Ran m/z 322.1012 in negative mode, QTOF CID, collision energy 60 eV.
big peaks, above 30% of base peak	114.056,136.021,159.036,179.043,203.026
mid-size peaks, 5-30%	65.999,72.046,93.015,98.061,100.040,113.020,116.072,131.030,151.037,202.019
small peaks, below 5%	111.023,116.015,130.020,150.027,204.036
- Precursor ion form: [M-H]-
- Predicted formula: C15H15F2N3O3
- What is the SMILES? CC(=O)NCC(C)OC(=O)c1c[nH]nc1-c1c(F)cccc1F
